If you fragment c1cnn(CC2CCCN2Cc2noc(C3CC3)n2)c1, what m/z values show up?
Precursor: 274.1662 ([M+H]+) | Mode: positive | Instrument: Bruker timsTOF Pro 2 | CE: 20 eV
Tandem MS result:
• 84.081 → 37 C5H10N+
• 96.081 → 661 C6H10N+
• 121.076 → 24 C7H9N2+
• 138.103 → 49 C7H12N3+
• 150.103 → 27 C8H12N3+
• 164.119 → 1000 C9H14N3+
• 189.114 → 24
• 206.130 → 518 C11H16N3O+
• 274.167 → 255 C14H20N5O+
Collision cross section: 162.3
